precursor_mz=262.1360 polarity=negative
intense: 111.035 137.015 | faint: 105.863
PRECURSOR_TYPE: [M-H]-. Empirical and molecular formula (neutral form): C14H18FN3O. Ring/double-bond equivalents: 7. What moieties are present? urea; pyridine; pyrrolidine; aryl fluoride. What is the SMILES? O=C(Nc1cncc(F)c1)N1CCC(C2CCC2)C1. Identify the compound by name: 3-cyclobutyl-N-(5-fluoropyridin-3-yl)pyrrolidine-1-carboxamide. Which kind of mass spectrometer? Bruker timsTOF Pro 2. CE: 60 eV. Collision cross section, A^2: 165.7.
